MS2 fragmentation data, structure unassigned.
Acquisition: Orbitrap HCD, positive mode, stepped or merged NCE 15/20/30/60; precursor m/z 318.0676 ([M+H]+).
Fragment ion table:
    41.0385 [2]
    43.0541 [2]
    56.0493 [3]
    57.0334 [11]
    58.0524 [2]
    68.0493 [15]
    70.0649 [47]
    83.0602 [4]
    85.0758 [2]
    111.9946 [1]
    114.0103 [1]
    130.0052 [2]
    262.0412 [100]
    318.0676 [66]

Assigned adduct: [M+H]+. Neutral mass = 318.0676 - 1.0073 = 317.0603 Da.
36 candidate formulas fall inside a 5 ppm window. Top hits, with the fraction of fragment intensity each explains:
C10H10ClF2N7O -0.1 ppm, 100%
C9H10F2N7O2P +0.5 ppm, 100%
C12H16ClN3O3S +0.7 ppm, 100%
C11H16N3O4PS +1.3 ppm, 100%
C10H9F6N3O2 +1.3 ppm, 100%
Spectrum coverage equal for C12H16ClN3O3S and C10H9F6N3O2. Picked C12H16ClN3O3S, +0.7 ppm, RDBE 6.
Observed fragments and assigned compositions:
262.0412 C9H13ClN3O2S+, loss of C3H4O
83.0602 C4H7N2+, loss of C8H10ClNO3S
70.0649 C4H8N+, loss of C8H9ClN2O3S; pyrrolinium (proline/pyrrolidine immonium)
68.0493 C4H6N+, loss of C8H11ClN2O3S
57.0334 C3H5O+, loss of C9H12ClN3O2S
Likely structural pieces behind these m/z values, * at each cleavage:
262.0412 *N1CCC(NS(=O)(=O)c2cncc(Cl)c2)C1
83.0602 *NC1CCN(*)C1
70.0649 *C1CCN(*)C1
68.0493 *C1CCN(*)C1
Formula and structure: C12H16ClN3O3S; CCC(=O)N1CCC(NS(=O)(=O)c2cncc(Cl)c2)C1
Why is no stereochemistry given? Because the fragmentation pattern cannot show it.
